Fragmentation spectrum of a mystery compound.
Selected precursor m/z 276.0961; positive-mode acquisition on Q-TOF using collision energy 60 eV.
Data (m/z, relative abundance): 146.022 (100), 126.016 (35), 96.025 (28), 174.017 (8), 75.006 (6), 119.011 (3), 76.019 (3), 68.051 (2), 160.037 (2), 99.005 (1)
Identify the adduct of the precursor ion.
[M+H]+
Monoisotopic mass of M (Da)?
275.0882
Top-ranked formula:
C11H12F3N3O2
Tentative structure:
O=C(NC1CNCC1O)c1ccc(C(F)(F)F)nc1
